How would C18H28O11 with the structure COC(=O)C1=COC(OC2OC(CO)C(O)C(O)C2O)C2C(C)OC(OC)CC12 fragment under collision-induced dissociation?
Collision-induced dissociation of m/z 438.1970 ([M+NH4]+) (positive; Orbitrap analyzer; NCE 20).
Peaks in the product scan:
INTENSE: 227.0918	195.0653
MODERATE: 183.0654	209.0810
FAINT: 181.0863	239.1494	139.0391	141.0550	167.0704	177.0553
